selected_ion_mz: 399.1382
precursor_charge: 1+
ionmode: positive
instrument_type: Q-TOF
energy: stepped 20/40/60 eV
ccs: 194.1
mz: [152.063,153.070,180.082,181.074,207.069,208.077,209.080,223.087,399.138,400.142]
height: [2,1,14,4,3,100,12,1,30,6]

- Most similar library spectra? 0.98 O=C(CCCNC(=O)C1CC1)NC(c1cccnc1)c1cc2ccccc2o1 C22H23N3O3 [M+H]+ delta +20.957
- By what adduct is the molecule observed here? [M+H]+
- Identify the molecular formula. C21H22N2O4S
- Annotated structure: CS(=O)(=O)CC1(CC(=O)NC(c2cccnc2)c2cc3ccccc3o2)CC1
